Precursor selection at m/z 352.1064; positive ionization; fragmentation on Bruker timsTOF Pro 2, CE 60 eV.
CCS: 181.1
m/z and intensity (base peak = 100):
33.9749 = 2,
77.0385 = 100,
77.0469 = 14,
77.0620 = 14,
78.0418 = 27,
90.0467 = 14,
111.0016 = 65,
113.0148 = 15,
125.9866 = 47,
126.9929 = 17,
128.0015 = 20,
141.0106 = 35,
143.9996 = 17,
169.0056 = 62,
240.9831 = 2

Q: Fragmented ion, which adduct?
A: [M+H]+
Q: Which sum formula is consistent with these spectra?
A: C16H18ClN3O4
Q: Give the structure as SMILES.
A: COc1cc(C(=O)NC2COCC2Oc2cnn(C)c2)ccc1Cl
Q: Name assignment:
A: 4-chloro-3-methoxy-N-[(3S,4S)-4-[(1-methyl-1H-pyrazol-4-yl)oxy]oxolan-3-yl]benzamide
